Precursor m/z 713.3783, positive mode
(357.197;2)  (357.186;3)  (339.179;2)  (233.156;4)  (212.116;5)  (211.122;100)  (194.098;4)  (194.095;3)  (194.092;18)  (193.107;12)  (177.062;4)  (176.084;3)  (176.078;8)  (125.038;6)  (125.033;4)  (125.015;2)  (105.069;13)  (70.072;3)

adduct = [2M+H]+
formula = C19H24N4O3
fragments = 211.122 C14H15N2+; 194.092 C9H12N3O2+; 176.084 C9H10N3O+; 105.069 C8H9+
smiles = Oc1cc(C(=O)NC2CC(NC(=O)CC(C)c3ccccc3)C2)nn1C
instrument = Bruker timsTOF Pro 2
collision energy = 60 eV
ccs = 264.4
